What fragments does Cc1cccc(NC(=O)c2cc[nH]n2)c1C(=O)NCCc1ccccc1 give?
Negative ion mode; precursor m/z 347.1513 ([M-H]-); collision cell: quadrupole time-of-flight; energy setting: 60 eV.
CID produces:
226.0767[0.04]
225.0782[0.85] <C12H9N4O->
198.0676[0.27] <C11H8N3O->
196.0652[1.00]
175.0592[0.05]
175.0513[0.16] <C9H7N2O2->
154.0548[0.04]
147.0568[0.03] <C8H7N2O->
131.0613[0.61] <C8H7N2->
130.0656[0.28] <C9H8N->
106.0653[0.63] <C7H8N->
92.0258[0.06] <C4H2N3->
90.0338[0.12]
